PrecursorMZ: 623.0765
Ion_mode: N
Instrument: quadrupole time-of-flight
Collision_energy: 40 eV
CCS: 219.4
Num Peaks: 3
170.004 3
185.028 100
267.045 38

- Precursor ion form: [2M-H]-
- State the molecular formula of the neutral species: C12H12N2O6S
- Fragment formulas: 267.045 C11H11N2O4S-, 185.028 C8H9O3S-
- Key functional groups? carboxylic acid; methoxy; sulfonamide; benzene ring
- Best-matching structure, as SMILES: COc1ccc(S(=O)(=O)Nc2cnoc2)cc1CC(=O)O
